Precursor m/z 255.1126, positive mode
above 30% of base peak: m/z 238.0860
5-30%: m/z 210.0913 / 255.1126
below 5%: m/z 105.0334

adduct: [M+H]+
candidate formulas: C15H14N2O2 (-0.8 ppm), C6H16FN6O2P (-1.2 ppm), C12H18ClF3 (+1.6 ppm), C7H16ClFN6O (-1.9 ppm); 10 CHNOPSFCl formulas within 5 ppm
formula: C15H14N2O2
diagnostic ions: 105.0334 = benzoyl
class: Benzene and substituted derivatives / Benzophenones
smiles: NC(=O)Cc1cccc(C(=O)c2ccccc2)c1N
name: Nepafenac
instrument: Orbitrap ID-X
collision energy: 15% (normalized)
